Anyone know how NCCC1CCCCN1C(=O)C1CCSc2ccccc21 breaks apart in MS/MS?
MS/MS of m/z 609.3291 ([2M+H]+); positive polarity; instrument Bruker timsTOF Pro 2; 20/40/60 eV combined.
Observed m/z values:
149.041 169 C9H9S+
288.141 184 C17H22NOS+
290.143 26 C16H22N2OS+
305.169 999 C17H25N2OS+
